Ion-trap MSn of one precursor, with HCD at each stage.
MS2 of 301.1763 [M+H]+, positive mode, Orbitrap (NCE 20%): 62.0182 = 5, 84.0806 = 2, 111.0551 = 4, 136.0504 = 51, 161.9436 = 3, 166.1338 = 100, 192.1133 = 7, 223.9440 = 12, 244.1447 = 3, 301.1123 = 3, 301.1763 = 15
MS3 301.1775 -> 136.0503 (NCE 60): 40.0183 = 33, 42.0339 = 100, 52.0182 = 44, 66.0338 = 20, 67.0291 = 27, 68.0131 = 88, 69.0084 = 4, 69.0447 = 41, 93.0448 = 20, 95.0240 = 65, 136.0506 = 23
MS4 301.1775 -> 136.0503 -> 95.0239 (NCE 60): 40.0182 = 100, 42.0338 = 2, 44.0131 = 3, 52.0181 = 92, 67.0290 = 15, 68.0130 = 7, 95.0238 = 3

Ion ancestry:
C15H21N6O+ -(C9H15N3)-> C6H6N3O+ -(C2H3N)-> C4H3N2O+
{"formula": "C15H20N6O", "smiles": "Cc1nccc(NC(=O)N2CCC(c3cnn(C)c3)CC2)n1"}
